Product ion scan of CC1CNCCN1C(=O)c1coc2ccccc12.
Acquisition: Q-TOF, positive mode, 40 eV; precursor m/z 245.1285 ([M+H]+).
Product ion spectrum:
BIG PEAKS [>30%] at m/z 145.029.
MID-SIZE PEAKS [5-30%] at m/z 89.039, 117.034.
CCS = 157.4
